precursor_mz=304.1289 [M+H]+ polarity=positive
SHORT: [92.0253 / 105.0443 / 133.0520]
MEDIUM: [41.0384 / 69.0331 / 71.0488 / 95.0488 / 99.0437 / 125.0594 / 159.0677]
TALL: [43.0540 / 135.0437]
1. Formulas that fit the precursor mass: C15H17N3O4 (-0.9 ppm), C15H23ClFNS (-2.5 ppm), C9H23Cl2N5O2 (-4.1 ppm); 16 CHNOPSFCl formulas within 5 ppm
2. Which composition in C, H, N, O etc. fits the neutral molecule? C15H17N3O4
3. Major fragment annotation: 99.0437 C5H7O2+, 71.0488 C4H7O+, 69.0331 C4H5O+, 43.0540 C3H7+, 41.0384 C3H5+
4. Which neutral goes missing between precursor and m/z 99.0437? C10H11N3O2
5. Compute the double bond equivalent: 9
6. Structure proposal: COc1ccc(-c2nc(CNC(=O)C3CCOC3)no2)cc1
7. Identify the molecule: N-{[5-(4-METHOXYPHENYL)-1,2,4-OXADIAZOL-3-YL]METHYL}OXOLANE-3-CARBOXAMIDE
8. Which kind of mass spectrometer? Orbitrap ID-X
9. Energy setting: NCE 60
